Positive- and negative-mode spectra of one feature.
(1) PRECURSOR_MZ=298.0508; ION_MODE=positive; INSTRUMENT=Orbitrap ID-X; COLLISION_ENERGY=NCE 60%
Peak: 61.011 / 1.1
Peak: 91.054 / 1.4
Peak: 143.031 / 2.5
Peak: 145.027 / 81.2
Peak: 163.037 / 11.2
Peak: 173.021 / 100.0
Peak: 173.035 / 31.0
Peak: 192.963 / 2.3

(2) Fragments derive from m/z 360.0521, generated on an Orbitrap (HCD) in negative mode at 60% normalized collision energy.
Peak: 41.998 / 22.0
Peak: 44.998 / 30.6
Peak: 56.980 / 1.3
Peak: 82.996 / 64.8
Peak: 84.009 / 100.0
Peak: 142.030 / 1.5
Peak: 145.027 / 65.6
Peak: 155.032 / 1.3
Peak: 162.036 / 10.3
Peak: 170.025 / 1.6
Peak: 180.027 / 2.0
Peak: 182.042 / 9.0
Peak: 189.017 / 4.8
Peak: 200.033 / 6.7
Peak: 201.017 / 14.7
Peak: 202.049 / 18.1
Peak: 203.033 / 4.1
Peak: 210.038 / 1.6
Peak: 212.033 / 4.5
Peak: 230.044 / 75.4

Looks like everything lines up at 315.0541 from 298.0508 as [M+H-H2O]+; 315.0539 from 360.0521 as [M+HCOO]- neutral.
- Molecular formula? C14H12F3NO2S
- What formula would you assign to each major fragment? from the [M+H-H2O]+ precursor, 173.021 C8H4F3O+; 145.027 C7H4F3+
- Translate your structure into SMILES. O=C(NCC(O)c1cccs1)c1cccc(C(F)(F)F)c1
